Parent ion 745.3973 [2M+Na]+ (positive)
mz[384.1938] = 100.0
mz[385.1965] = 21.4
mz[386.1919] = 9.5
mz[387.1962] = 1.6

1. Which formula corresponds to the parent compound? C16H31N3O4S
2. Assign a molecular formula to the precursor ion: C32H62N6NaO8S2+
3. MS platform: Bruker timsTOF Pro 2
4. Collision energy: 40 eV
5. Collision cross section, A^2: 271.4
